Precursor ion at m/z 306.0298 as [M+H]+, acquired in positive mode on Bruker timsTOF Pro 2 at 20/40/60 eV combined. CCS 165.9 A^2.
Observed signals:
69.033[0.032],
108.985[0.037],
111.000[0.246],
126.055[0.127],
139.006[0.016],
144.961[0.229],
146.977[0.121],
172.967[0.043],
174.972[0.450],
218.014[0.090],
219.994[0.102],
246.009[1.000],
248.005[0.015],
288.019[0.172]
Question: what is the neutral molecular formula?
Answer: C12H13Cl2NO4
Question: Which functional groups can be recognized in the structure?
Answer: carboxylic acid; amide; benzene ring; aryl chloride
Question: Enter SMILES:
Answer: OC(=O)CC(C)NC(=O)COc1ccc(Cl)cc1Cl
Question: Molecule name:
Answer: 3-[2-(2,4-dichlorophenoxy)acetamido]butanoic acid
